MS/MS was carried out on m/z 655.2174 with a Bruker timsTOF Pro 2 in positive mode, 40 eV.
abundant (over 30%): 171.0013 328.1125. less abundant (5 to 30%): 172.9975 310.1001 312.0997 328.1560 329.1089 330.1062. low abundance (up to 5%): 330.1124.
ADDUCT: [2M+H]+
FORMULA: C16H19ClFNO3
FRAGMENTS: 310.1001 C16H18ClFNO2+; 171.0013 C8H5ClFO+
SMILES: Cc1cc(C(=O)N2CCCC(CCC(=O)O)C2)c(Cl)cc1F
NAME: 3-[1-(2-chloro-4-fluoro-5-methylbenzoyl)piperidin-3-yl]propanoic acid
